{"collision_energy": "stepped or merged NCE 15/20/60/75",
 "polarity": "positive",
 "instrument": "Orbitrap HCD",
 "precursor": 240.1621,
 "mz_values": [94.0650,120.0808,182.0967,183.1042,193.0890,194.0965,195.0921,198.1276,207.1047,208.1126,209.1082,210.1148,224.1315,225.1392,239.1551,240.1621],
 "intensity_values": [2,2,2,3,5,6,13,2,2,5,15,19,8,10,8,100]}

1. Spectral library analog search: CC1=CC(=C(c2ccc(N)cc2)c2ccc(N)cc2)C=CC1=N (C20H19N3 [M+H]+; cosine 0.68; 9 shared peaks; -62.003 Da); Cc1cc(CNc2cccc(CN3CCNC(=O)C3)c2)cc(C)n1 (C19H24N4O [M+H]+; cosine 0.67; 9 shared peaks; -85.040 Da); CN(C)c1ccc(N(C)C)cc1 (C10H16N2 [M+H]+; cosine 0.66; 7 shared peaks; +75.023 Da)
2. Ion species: [M]+
3. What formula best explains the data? C16H20N2
4. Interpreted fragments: 225.1392 C15H17N2+; 210.1148 C14H14N2+; 209.1082 C14H13N2+
5. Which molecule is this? 3,3',5,5'-Tetramethylbenzidine
6. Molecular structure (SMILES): Cc1cc(-c2cc(C)c(N)c(C)c2)cc(C)c1N
